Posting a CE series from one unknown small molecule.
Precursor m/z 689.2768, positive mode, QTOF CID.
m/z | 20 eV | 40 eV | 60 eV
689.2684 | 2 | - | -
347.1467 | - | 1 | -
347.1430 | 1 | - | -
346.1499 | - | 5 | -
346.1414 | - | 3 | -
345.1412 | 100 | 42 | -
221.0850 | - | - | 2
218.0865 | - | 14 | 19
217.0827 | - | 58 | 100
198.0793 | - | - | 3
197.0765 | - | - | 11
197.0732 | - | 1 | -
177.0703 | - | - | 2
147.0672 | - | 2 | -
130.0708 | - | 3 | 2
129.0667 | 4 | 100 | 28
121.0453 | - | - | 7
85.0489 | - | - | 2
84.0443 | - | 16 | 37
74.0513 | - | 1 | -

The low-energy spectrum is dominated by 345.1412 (C19H19F2N2O2+), the high-energy spectrum by 217.0827 (C14H11F2+).
Adduct	[2M+H]+
Formula	C19H18F2N2O2
Smiles	c1ccc(CC(NC(=O)C2CCC(=O)N2)c2cccc(F)c2)cc1F
